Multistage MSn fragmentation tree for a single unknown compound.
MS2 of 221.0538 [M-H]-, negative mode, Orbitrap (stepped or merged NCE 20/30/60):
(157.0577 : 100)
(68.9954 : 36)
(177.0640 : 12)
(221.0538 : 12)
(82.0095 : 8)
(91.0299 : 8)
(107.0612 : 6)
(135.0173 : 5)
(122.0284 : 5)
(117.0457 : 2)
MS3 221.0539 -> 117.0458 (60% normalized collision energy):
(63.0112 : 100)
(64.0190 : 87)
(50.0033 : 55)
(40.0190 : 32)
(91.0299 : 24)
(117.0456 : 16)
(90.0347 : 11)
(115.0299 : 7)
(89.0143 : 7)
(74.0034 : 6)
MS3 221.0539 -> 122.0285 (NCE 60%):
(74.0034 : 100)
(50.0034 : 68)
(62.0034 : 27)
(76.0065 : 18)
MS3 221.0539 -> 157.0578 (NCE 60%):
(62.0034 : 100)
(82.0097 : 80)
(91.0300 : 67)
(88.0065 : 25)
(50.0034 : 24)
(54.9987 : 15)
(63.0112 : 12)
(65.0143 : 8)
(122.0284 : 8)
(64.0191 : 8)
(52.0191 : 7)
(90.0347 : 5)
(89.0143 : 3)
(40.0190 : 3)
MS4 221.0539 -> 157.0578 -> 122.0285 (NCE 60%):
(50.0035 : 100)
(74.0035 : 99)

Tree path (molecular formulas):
C8H8F3N2O2- -(CH3F3O2)-> C7H5N2-
C8H8F3N2O2- -(CHFO2)-> C7H7F2N2- -(CH4F)-> C6H3FN2-
{"formula": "C8H9F3N2O2", "smiles": "CCC(C(=O)O)n1ccc(C(F)(F)F)n1"}
